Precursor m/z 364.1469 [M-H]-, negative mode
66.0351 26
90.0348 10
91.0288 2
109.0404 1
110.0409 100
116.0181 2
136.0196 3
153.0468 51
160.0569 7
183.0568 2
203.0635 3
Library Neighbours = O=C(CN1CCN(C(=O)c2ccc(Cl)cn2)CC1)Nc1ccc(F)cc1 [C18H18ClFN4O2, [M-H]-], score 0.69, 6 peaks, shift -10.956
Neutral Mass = 365.1540
Formula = C21H20FN3O2
Fragments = 203.0635 C11H8FN2O-, 153.0468 C7H6FN2O-, 110.0409 C6H5FN-, 90.0348 C6H4N-, 66.0351 C4H4N-
Rdbe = 13
Smiles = CC(Cc1ccccc1)n1cccc1C(=O)Nc1ccc(F)c(C(N)=O)c1
Instrument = Bruker timsTOF Pro 2
Collision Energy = 60 eV
Ccs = 189.8
